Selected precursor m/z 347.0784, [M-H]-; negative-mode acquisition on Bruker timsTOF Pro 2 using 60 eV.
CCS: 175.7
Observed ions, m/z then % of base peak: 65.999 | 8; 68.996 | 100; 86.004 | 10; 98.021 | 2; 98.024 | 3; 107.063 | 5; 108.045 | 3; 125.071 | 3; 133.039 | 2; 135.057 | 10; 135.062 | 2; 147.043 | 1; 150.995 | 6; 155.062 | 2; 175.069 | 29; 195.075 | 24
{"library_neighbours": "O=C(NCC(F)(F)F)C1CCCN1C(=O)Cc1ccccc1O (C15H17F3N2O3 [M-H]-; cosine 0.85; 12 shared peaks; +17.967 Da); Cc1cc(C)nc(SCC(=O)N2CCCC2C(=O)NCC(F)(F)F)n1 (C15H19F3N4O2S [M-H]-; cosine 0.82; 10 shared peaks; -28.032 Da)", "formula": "C15H16ClF3N2O2", "fragments": "195.075 C7H10F3N2O-, 175.069 C7H9F2N2O-, 150.995 C8H4ClO-, 125.071 C6H9N2O-, 68.996 CF3-", "rdbe": "7", "groups": "amide; benzene ring; pyrrolidine; trifluoromethyl; aryl chloride", "smiles": "O=C(NCC(F)(F)F)C1CCCN1C(=O)Cc1cccc(Cl)c1", "name": "1-[2-(3-chlorophenyl)acetyl]-N-(2,2,2-trifluoroethyl)pyrrolidine-2-carboxamide"}
